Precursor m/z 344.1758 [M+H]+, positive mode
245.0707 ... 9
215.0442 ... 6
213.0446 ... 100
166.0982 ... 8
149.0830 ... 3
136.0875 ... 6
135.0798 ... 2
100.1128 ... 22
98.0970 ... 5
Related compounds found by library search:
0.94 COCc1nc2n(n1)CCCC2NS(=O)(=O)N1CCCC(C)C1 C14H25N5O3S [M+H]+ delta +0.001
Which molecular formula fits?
C14H25N5O3S
Which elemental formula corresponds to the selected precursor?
C14H26N5O3S+
Functional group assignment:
methoxy, sulfonamide
What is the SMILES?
COCc1nc2n(n1)CCCC2NS(=O)(=O)N1CCCCCC1
MS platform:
Bruker timsTOF Pro 2
Collision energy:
40 eV
Collision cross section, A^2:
179.2
